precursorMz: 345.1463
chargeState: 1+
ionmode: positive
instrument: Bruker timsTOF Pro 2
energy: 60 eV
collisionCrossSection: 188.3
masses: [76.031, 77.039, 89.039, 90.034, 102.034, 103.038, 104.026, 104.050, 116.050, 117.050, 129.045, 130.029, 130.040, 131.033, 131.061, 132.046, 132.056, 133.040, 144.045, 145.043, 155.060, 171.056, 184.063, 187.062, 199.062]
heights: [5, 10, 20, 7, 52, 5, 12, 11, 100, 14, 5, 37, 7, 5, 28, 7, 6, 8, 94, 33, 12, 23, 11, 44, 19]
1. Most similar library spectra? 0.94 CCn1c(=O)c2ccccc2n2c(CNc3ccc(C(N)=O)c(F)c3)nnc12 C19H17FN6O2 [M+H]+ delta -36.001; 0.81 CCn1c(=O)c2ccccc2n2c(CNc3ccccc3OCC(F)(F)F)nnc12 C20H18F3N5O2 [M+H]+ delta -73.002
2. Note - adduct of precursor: [M+H]+
3. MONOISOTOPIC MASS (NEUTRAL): 344.1386
4. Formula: C19H16N6O
5. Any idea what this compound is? 4-[({4-ethyl-5-oxo-4H,5H-[1,2,4]triazolo[4,3-a]quinazolin-1-yl}methyl)amino]benzonitrile
6. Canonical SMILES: CCn1c(=O)c2ccccc2n2c(CNc3ccc(C#N)cc3)nnc12
